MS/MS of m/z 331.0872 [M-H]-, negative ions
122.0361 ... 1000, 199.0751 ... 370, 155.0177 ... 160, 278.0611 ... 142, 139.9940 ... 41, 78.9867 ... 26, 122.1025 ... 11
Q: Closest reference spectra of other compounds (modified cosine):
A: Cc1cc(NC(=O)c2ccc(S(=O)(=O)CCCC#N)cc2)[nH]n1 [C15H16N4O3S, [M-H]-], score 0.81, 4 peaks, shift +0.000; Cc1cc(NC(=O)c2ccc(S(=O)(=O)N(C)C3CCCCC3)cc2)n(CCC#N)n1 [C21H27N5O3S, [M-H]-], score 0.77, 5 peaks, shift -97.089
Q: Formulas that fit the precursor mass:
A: C15H16N4O3S (+0.5 ppm), C10H17ClN8OS (+3.1 ppm), C16H17N2O4P (+5.7 ppm), C13H18F5O2P (-6.0 ppm), C11H18ClN6O2P (+8.2 ppm); 79 CHNOPSFCl formulas within 10 ppm
Q: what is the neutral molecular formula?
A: C15H16N4O3S
Q: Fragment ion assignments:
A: 278.0611 C12H12N3O3S-; 155.0177 C7H7O2S-; 122.0361 C5H4N3O-
Q: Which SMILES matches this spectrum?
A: Cc1cc(NC(=O)c2ccc(S(C)(=O)=O)cc2)n(CCC#N)n1
Q: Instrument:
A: Bruker timsTOF Pro 2
Q: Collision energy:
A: 40 eV
Q: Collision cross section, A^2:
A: 182.2
